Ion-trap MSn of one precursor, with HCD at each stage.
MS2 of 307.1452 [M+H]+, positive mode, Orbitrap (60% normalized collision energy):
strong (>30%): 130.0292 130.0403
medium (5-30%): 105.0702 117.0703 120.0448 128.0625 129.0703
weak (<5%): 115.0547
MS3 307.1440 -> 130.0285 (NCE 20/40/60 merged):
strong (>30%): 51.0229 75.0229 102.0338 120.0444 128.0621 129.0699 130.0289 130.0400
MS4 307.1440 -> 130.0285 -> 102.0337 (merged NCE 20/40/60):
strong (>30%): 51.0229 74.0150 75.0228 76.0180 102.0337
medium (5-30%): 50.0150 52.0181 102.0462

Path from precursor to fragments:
C19H19N2O2+ -(C11H15NO)-> C8H4NO+ -(CO)-> C7H4N+
Which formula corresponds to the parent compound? C19H18N2O2
Q: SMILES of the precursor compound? CN(CC1Cc2ccccc2CO1)C(=O)c1ccc(C#N)cc1
